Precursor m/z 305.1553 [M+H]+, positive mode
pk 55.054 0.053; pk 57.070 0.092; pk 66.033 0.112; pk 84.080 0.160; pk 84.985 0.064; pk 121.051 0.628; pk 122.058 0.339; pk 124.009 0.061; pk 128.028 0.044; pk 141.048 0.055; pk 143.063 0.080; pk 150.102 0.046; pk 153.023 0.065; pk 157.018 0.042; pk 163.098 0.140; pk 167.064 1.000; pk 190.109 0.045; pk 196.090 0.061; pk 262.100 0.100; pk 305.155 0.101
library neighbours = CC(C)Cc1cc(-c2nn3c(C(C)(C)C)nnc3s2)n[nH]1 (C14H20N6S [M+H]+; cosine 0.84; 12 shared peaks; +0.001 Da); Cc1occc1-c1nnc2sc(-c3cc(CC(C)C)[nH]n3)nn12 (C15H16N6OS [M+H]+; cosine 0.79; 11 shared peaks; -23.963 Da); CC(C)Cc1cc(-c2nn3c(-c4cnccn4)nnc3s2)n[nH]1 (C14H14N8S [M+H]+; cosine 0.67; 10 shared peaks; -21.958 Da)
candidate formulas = C11H21FN6OS (-0.4 ppm), C9H23F2N4O3P (+1.4 ppm), C16H23F3S (+2.5 ppm), C14H20N6S (+3.3 ppm), C13H22ClFN4O (+4.6 ppm); 14 CHNOPSFCl formulas within 5 ppm
formula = C14H20N6S
smiles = CC(C)Cc1cc(-c2nn3c(CC(C)C)nnc3s2)n[nH]1
name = 3-isobutyl-6-(3-isobutyl-1H-pyrazol-5-yl)[1,2,4]triazolo[3,4-b][1,3,4]thiadiazole
instrument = Orbitrap ID-X
collision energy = NCE 60
